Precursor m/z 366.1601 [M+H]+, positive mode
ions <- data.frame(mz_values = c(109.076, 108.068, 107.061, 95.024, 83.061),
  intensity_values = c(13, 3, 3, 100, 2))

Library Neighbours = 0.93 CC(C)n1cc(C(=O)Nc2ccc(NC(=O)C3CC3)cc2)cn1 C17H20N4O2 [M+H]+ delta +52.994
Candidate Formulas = C16H23N5O3S (+1.8 ppm), C14H25FN3O5P (+3.4 ppm), C17H16FN9 (+4.3 ppm), C14H28ClF3NO2P (+8.2 ppm); 70 CHNOPSFCl formulas within 10 ppm
Formula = C16H23N5O3S
Fragments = 109.076 C6H9N2+, 107.061 C6H7N2+, 95.024 C4H3N2O+
Smiles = O=S1(=O)CCN(C(=O)c2cnn(C(C)(C)C)c2)C(c2cnn(C)c2)C1
Instrument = Bruker timsTOF Pro 2
Collision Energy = 60 eV
Ccs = 196.6
